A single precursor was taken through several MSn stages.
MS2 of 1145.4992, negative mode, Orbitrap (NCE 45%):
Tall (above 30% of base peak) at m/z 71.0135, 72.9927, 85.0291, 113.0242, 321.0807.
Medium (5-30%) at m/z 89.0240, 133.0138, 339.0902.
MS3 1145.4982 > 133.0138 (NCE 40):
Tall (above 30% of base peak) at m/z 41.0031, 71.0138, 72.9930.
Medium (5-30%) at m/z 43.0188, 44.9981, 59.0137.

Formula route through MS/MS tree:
C54H81O26- -(C50H76O21)-> C4H5O5-
1. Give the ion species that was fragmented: [M-H]-
2. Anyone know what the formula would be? C54H82O26
3. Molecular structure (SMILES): CC1OC(OC2C(OC3C(OC4C(OC5CCC6(C)C(CCC7(C)C6CC=C6C8CC(C)(C(=O)O)CCC8(C)CCC67C)C5(C)CO)OC(C(=O)O)C(O)C4O)OC(C(=O)O)C(O)C3O)OC(C(=O)O)C(O)C2O)C(O)C(O)C1O
